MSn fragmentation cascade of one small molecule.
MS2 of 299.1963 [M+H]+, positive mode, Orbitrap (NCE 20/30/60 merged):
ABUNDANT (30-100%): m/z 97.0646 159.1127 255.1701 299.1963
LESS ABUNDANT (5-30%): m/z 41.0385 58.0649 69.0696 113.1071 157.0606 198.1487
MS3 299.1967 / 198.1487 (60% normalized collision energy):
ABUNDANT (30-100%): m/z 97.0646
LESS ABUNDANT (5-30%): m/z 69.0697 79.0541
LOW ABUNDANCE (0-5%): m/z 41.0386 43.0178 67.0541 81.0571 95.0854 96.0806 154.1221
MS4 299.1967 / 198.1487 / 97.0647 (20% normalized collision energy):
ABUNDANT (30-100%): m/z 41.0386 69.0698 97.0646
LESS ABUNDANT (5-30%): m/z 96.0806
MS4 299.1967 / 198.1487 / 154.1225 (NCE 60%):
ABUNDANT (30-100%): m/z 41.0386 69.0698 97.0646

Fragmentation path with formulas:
C15H27N2O4+, minus C4H7NO2 gives C11H20NO2+, minus C5H11NO gives C6H9O+
C15H27N2O4+, minus C4H7NO2 gives C11H20NO2+, minus C2H4O gives C9H16NO+
1. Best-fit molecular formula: C15H26N2O4
2. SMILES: CC1OC(C)C(C(=O)N2CCCN(CC(=O)O)CC2)C1C
